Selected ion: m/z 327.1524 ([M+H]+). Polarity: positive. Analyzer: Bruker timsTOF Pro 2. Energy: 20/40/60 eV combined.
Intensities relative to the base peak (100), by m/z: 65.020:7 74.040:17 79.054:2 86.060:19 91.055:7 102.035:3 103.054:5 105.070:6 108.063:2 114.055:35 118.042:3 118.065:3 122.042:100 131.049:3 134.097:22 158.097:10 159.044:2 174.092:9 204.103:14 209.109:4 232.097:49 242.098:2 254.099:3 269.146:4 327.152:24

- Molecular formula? C16H20F2N2O3
- Which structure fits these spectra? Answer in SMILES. CCN1C(=O)COC(C(=O)N(C)CC(F)F)C1c1ccccc1
